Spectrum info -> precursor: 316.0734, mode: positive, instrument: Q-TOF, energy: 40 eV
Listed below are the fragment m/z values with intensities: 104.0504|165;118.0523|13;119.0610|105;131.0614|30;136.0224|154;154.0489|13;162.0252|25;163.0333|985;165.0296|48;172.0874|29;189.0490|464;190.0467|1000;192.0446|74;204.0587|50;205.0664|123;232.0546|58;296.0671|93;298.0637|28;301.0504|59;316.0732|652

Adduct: [M+H]+
Neutral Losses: CH3 (a methyl radical) to 301.0504; FH (hydrogen fluoride) to 296.0671
Formula: C13H12F3N3OS
Smiles: CC(NC(=O)CC(F)(F)F)c1nc(-c2ccncc2)cs1
